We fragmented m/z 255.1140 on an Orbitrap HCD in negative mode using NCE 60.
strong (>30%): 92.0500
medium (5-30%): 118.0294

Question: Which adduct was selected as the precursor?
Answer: [M-H]-
Question: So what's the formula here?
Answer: C15H16N2O2
Question: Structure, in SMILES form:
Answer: O=C(Cc1cccnc1)NC(CO)c1ccccc1
